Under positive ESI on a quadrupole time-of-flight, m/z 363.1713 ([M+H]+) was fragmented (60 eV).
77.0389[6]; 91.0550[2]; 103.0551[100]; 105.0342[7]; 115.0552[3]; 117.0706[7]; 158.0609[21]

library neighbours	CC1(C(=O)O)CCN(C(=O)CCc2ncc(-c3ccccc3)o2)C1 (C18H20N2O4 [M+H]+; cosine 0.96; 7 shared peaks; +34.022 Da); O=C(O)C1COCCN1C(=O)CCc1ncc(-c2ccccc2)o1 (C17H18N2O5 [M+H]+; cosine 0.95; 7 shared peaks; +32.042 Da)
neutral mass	362.1630
formula	C22H22N2O3
smiles	c1nc(CCC(=O)N2CCOC(c3ccccc3)C2)oc1-c1ccccc1
